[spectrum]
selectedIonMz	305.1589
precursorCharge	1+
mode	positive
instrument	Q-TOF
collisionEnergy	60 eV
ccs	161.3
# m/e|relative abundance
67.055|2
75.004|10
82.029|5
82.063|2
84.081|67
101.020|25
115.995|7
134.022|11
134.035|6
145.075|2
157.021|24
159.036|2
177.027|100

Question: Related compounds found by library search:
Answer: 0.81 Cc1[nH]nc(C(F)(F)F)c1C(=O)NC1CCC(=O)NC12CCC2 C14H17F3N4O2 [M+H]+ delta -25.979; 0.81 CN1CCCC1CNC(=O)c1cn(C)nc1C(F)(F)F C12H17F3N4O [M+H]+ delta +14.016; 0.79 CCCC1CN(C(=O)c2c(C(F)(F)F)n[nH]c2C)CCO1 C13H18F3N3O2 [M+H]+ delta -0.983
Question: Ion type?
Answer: [M+H]+
Question: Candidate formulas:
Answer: C13H19F3N4O (+1.7 ppm), C10H20F4N4O2 (-2.0 ppm), C13H25ClN4S (+9.1 ppm); 23 CHNOPSFCl formulas within 10 ppm
Question: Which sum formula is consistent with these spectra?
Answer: C13H19F3N4O
Question: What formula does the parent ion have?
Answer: C13H20F3N4O+
Question: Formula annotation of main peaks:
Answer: 177.027 C6H4F3N2O+, 157.021 C6H3F2N2O+, 134.035 C6H4N3O+, 134.022 C5H3F3N+, 84.081 C5H10N+, 82.029 C4H4NO+
Question: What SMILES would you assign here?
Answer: Cc1[nH]nc(C(F)(F)F)c1C(=O)N1CCCC(N(C)C)C1
